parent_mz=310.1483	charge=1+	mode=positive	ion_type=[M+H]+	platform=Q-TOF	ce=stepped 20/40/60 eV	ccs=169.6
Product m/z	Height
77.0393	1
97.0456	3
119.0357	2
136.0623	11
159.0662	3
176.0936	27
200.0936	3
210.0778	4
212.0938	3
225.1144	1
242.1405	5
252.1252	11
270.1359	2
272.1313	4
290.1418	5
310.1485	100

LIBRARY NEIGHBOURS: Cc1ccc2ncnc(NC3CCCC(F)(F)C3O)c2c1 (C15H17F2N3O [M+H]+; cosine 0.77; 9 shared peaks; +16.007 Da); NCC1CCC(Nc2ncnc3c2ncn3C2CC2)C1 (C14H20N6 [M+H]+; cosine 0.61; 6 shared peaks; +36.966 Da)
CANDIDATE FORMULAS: C14H17F2N5O (+2.9 ppm), C13H22ClF2N3O (-3.0 ppm), C13H27NO3S2 (-7.2 ppm); 24 CHNOPSFCl formulas within 10 ppm
FORMULA: C14H17F2N5O
DIAGNOSTIC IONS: 136.0623 = protonated adenine
SMILES: OC1C(Nc2ncnc3c2ncn3C2CC2)CCCC1(F)F
